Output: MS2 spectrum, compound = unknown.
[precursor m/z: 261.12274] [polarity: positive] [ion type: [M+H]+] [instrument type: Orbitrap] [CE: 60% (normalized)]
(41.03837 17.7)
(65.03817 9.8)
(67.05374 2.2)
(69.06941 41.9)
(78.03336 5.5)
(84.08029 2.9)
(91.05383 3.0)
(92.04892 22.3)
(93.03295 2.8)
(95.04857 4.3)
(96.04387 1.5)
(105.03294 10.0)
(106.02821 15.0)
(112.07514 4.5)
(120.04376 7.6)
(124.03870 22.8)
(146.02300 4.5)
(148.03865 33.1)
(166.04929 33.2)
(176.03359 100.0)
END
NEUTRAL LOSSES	C5H11N (piperidine) to 176.03359
FORMULA	C14H16N2O3
SMILES	C1CCCCN1C(=O)c1ccc2c(c1)NC(=O)CO2
NAME	6-(piperidin-1-ylcarbonyl)-2H-1,4-benzoxazin-3(4H)-one
